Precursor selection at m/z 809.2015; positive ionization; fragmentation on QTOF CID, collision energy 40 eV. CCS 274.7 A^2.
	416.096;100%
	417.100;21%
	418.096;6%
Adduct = [2M+Na]+
Formula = C19H23NO4S2
Fragments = 416.096 C19H23NNaO4S2+
